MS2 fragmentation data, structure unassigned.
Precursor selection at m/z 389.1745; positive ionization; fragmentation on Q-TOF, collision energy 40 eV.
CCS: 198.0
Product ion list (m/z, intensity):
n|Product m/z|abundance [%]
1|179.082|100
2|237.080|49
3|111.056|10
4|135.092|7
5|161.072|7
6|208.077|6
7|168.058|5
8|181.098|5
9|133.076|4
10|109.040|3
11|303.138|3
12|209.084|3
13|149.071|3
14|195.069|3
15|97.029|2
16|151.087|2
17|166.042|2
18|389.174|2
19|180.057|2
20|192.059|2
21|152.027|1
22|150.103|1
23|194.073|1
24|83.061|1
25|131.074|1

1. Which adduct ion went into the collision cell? [M+H]+
2. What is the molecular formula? C20H25ClN4O2
3. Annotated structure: Cc1ccc(Cl)cc1N1CCN(C(=O)C2CCOC2c2nccn2C)CC1
4. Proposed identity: 1-(5-chloro-2-methylphenyl)-4-[(2R,3R)-2-(1-methyl-1H-imidazol-2-yl)oxolane-3-carbonyl]piperazine
